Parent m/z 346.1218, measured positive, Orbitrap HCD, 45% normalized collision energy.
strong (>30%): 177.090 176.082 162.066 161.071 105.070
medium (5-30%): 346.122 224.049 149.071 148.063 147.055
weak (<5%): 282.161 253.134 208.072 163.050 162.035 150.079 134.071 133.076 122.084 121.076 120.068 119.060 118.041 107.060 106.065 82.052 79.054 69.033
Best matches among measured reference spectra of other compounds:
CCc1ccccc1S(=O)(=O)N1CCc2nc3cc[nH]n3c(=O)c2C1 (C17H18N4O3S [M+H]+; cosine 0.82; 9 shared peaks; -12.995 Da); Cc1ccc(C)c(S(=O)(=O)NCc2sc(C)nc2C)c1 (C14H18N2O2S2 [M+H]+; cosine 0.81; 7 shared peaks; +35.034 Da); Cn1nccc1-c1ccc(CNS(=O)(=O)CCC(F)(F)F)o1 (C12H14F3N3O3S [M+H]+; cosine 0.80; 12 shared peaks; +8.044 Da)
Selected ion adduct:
[M+H]+
Neutral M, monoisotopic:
345.1147
Anyone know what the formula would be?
C17H19N3O3S
Molecular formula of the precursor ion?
C17H20N3O3S+
Moieties:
sulfonamide; benzene ring; furan; pyrazole
Write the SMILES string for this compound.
n1ccc(-c2ccc(CNS(=O)(=O)Cc3cccc(C)c3)o2)n1C
